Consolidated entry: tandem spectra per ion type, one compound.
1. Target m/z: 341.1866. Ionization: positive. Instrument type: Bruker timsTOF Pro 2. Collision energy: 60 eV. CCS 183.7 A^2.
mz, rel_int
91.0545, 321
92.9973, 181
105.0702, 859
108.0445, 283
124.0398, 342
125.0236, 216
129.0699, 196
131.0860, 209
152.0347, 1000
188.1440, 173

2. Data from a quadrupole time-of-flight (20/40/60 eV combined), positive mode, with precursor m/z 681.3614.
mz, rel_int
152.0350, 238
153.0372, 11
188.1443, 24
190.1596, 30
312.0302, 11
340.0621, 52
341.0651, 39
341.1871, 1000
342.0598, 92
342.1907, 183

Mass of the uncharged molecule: 340.1793 from 341.1866 as [M+H]+, 340.1771 from 681.3614 as [2M+H]+.
{"formula": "C20H24N2O3", "fragments": "from the [2M+H]+ precursor, 341.1871 C20H25N2O3+, 190.1596 C13H20N+, 152.0350 C7H6NO3+", "smiles": "COc1cc(=O)[nH]cc1C(=O)N1CCCCCC1c1cccc(C)c1"}
